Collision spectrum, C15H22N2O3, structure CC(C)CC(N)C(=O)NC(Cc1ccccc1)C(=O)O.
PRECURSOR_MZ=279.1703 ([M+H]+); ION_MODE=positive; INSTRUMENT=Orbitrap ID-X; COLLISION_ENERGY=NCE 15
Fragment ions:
86.096 | 100
120.081 | 3
149.023 | 6
166.086 | 16
279.172 | 7
